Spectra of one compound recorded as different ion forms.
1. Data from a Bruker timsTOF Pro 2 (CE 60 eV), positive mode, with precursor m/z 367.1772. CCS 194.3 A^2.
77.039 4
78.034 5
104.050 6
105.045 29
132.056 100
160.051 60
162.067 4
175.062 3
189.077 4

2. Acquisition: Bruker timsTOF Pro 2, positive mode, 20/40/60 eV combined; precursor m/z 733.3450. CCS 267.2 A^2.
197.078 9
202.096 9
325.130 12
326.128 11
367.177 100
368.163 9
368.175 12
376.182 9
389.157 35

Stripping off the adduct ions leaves 366.1699 from 367.1772 as [M+H]+, 366.1689 from 733.3450 as [2M+H]+.
Empirical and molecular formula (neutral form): C20H22N4O3
Fragmentation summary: from the [2M+H]+ precursor, 367.177 C20H23N4O3+; 325.130 C17H17N4O3+; 202.096 C11H12N3O+
In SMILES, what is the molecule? C(C)(C)n1ncc2cc(C(=O)NCC(C(=O)O)c3ccccc3)c(C)nc21
Which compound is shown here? 3-{[6-methyl-1-(propan-2-yl)-1H-pyrazolo[3,4-b]pyridin-5-yl]formamido}-2-phenylpropanoic acid
